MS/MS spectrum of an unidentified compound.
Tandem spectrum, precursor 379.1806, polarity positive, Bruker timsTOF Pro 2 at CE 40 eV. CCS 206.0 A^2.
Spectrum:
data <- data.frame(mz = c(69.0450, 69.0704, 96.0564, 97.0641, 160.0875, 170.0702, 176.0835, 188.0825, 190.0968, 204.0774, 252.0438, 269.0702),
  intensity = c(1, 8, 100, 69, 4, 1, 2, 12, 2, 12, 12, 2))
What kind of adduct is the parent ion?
[M+H]+
Which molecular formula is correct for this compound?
C18H26N4O3S
Q: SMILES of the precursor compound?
Cn1ncnc1COc1ccc(S(=O)(=O)NC2CCCCCCC2)cc1
